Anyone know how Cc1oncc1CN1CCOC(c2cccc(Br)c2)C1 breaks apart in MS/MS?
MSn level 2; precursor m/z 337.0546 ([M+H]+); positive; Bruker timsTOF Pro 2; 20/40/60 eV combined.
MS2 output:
strong (>30%): 242.0184 [C10H13BrNO+] 96.0450 [C5H6NO+] 337.0552 [C15H18BrN2O2+]
medium (5-30%): 130.0657 [C9H8N+] 119.0735 224.0077 [C10H11BrN+] 240.0024 [C10H11BrNO+] 168.9656 [C7H6Br+]
weak (<5%): 197.9916 [C8H9BrN+] 143.0738 [C10H9N+] 104.0621 [C8H8+] 118.0664
